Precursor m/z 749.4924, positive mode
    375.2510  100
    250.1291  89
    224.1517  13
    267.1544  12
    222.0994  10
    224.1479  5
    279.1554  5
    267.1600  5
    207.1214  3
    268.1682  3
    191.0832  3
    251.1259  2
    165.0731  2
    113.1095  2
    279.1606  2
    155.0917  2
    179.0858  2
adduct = [2M+H]+
neutral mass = 374.2430
formula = C19H30N6O2
precursor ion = C38H61N12O4+
smiles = CN(Cc1cc(=O)[nH]c(N)n1)C1CCN(C(=O)NCC2(C3CC3)CCC2)C1
instrument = Bruker timsTOF Pro 2
collision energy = 60 eV
ccs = 287.6
